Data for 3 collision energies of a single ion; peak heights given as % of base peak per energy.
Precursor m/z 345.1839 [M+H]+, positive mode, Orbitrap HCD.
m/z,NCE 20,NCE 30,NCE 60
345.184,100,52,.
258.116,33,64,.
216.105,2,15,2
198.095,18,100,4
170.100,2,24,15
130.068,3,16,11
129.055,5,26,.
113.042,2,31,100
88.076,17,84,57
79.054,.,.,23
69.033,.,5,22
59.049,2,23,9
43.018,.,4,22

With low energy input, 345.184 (C16H29N2O4S+) is the prominent product ion; with high energy input, 113.042 (C6H9S+) is.
Formula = C16H28N2O4S
Smiles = CC(=O)OC(C)(C)C(=O)NCC1(N2CCOCC2)CCSCC1
